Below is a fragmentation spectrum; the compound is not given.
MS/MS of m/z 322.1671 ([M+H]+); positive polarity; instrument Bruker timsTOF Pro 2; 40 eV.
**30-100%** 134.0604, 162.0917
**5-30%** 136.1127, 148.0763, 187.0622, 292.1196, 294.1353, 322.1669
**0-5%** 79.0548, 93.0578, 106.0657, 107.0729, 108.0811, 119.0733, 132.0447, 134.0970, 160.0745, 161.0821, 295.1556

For [M+H]+ the neutral molecule weighs 322.1671 - 1.0073 = 321.1598.
formula_candidates=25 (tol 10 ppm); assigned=C18H19N5O; error=+2.7 ppm; rdbe=12
Major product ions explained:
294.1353 C16H16N5O+, loss of ethylene (C2H4)
292.1196 C16H14N5O+, loss of C2H6
187.0622 C9H7N4O+, loss of C9H13N
162.0917 C10H12NO+, loss of C8H8N4
148.0763 C9H10NO+, loss of C9H10N4
136.1127 C9H14N+, loss of C9H6N4O
134.0604 C8H8NO+, loss of C10H12N4
The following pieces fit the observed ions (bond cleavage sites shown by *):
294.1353 *N(C)c1ccc(C(=O)Nc2cccc(-n3cnnc3)c2)cc1
292.1196 *N(C)c1ccc(C(=O)Nc2cccc(-n3cnnc3)c2)cc1
187.0622 *C(=O)Nc1cccc(-n2cnnc2)c1
162.0917 *C(=O)c1ccc(N(C)CC)cc1
It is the C18H19N5O compound drawn as CCN(C)c1ccc(C(=O)Nc2cccc(-n3cnnc3)c2)cc1.
